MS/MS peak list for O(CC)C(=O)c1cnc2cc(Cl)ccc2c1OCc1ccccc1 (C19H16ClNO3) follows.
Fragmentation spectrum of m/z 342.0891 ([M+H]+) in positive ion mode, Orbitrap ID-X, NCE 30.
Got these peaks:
{91.054, 100} = C7H7+|{314.058, 31} = C17H13ClNO3+|{296.047, 8} = C17H11ClNO2+|{342.088, 2} = C19H17ClNO3+
